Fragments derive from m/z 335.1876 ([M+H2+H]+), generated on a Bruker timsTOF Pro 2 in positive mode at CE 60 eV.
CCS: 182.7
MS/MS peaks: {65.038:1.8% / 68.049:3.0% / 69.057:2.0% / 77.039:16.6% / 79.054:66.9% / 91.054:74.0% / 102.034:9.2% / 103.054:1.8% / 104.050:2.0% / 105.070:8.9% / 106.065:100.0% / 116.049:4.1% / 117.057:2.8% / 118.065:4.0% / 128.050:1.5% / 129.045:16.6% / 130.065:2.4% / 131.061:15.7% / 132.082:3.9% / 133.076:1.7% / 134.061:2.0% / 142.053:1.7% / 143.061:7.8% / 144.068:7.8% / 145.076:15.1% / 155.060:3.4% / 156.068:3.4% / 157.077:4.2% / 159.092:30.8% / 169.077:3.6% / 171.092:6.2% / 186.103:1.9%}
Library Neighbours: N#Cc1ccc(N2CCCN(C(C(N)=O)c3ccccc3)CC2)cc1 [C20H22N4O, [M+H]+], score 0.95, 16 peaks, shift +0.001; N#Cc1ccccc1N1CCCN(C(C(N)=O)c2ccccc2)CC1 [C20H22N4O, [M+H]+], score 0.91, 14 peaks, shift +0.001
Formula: C17H21FN4O2
Groups: amide, alcohol, tertiary amine, benzene ring, piperidine, pyrazole, aryl fluoride
Smiles: NC(=O)CC1(O)CCCN(Cc2c[nH]nc2-c2ccccc2F)C1
